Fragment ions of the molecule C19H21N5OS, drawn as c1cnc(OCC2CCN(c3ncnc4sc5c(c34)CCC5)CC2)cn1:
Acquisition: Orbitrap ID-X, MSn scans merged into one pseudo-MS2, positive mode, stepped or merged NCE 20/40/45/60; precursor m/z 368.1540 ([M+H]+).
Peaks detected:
+++ above 30% of base peak: 204.0589 [C10H10N3S+], 272.1215 [C15H18N3S+], 368.1532 [C19H22N5OS+]
++ 5-30%: 146.0057 [C8H4NS+], 162.0245 [C8H6N2S+], 175.0324 [C9H7N2S+], 189.0354 [C9H7N3S+], 192.0588 [C9H10N3S+], 218.0746 [C11H12N3S+], 244.0902 [C13H14N3S+]
+ below 5%: 79.0541 [C6H7+], 81.0697 [C6H9+], 121.0105, 148.0213, 203.0510 [C10H9N3S+], 230.0747 [C12H12N3S+]
